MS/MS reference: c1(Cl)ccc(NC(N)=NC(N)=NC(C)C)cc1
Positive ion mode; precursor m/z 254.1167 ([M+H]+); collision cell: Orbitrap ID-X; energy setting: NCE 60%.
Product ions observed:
43.029 ... 0.309
60.055 ... 0.254
93.057 ... 0.124
102.102 ... 0.080
118.052 ... 0.063
126.010 ... 0.124
128.026 ... 0.285
129.010 ... 0.099
139.006 ... 0.099
153.021 ... 1.000
170.048 ... 0.102
178.017 ... 0.038
